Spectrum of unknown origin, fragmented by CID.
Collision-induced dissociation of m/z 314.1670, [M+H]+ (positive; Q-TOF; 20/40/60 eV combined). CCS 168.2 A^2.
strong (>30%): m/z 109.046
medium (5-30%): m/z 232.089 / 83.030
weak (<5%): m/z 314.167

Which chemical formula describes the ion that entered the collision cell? C18H21FN3O+
Which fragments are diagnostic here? 109.046 = fluorobenzyl
Elemental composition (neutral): C18H20FN3O
Number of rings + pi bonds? 10
Compound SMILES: O=C(c1cnccn1)N(Cc1ccccc1F)C1CCCCC1
